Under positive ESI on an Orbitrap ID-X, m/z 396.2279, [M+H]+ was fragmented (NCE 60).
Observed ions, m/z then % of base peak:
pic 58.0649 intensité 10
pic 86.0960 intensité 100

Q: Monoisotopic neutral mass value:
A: 395.2209
Q: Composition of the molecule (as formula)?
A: C23H29N3O3
Q: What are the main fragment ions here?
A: 86.0960 C5H12N+, 58.0649 C3H8N+
Q: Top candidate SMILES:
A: CCOC(=O)Nc1ccc2c(c1)N(C(=O)CN(CC)CC)c1ccccc1CC2
Q: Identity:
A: CINPA1
